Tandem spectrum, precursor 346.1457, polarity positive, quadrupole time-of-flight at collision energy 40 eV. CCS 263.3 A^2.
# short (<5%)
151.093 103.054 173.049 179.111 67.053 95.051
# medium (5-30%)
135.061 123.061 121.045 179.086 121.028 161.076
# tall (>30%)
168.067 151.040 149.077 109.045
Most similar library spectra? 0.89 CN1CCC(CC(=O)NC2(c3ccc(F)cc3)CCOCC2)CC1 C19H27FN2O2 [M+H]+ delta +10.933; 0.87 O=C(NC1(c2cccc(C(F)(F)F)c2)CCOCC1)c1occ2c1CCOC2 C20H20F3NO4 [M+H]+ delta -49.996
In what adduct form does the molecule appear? [M+H]+
Mass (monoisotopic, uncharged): 345.1376
Deduce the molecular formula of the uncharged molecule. C19H20FNO4
Please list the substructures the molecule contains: amide; benzene ring; furan; aryl fluoride
Proposed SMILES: C1COCCC1(NC(=O)c1occ2c1CCOC2)c1ccc(F)cc1
